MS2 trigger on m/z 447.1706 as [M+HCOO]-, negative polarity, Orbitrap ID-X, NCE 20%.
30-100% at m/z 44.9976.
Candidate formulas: C20H26N4O3S (-0.4 ppm), C13H29ClFN6O3P (+3.1 ppm), C22H27ClN2O3 (+3.4 ppm), C15H21F3N8O2 (-3.9 ppm); 59 CHNOPSFCl formulas within 5 ppm. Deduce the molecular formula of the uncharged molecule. C20H26N4O3S. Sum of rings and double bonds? 10. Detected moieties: lactam; aniline nitrogen; sulfonamide; benzene ring; piperazine. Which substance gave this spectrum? 2-METHYL-8-{[4-(2-METHYLPHENYL)PIPERAZIN-1-YL]SULFONYL}-1H,2H,3H,4H,5H-PYRROLO[1,2-A][1,4]DIAZEPIN-1-ONE. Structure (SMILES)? S(=O)(=O)(c1cc2n(c1)CCCN(C)C2=O)N1CCN(c2ccccc2C)CC1.
